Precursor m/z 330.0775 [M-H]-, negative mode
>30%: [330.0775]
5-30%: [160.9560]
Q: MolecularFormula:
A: C14H19Cl2N3O2
Q: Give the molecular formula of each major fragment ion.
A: 160.9560 C6H3Cl2O-
Q: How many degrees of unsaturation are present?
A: 6
Q: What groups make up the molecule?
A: amide; phenol; tertiary amine; benzene ring; piperazine; aryl chloride
Q: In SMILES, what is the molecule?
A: CN1CCN(C)C(CNC(=O)c2c(O)cc(Cl)cc2Cl)C1
Q: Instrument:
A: Orbitrap ID-X
Q: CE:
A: 20% (normalized)
